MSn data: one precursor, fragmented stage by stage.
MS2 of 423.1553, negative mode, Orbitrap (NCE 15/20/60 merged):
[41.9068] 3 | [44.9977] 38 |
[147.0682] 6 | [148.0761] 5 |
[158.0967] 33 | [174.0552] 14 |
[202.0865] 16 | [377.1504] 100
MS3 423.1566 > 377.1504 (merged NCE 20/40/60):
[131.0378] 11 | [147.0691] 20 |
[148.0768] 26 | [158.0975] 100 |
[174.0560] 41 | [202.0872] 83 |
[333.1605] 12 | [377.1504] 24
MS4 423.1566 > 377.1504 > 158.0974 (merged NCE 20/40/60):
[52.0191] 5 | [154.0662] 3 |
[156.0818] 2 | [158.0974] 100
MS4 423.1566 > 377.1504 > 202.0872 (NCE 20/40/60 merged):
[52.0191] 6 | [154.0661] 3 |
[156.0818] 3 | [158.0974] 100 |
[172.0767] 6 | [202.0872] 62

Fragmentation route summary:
C23H23N2O6- -(CH2O2)-> C22H21N2O4- -(C11H9NO4)-> C11H12N-
C23H23N2O6- -(CH2O2)-> C22H21N2O4- -(C10H9NO2)-> C12H12NO2-
ADDUCT	[M+HCOO]-
FORMULA	C22H22N2O4
SMILES	c1cc(CC(=O)N2CCCC3(C2)OC(=O)c2ccccc23)ccc1NC(C)=O
